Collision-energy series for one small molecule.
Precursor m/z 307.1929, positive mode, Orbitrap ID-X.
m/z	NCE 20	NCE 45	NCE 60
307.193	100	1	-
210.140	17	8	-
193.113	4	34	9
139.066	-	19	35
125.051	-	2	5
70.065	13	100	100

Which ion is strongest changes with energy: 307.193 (C16H24FN4O+) at the low end, 70.065 (C4H8N+) at the high end.
Adduct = [M+H]+
Fragments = 210.140 C11H17FN3+; 193.113 C11H14FN2+; 139.066 C7H8FN2+; 70.065 C4H8N+
Formula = C16H23FN4O
Smiles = O=C(NCC1CCCN(c2ccc(F)cn2)C1)C1CCCN1
